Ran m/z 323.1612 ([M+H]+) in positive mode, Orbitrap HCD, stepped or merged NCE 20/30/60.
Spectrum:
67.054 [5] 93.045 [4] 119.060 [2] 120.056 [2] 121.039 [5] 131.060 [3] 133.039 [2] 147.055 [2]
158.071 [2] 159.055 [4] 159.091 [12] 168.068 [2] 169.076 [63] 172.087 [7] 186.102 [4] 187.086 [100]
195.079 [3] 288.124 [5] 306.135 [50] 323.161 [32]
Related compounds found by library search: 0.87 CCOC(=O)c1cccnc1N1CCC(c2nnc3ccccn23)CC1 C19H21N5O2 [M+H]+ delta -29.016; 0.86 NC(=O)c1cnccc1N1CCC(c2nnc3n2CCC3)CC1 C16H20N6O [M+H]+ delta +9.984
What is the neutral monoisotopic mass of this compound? 322.1542
Composition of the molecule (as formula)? C17H18N6O
Composition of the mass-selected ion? C17H19N6O+
Write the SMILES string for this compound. C(N)(=O)c1cnccc1N1CCC(c2nnc3ccccn23)CC1
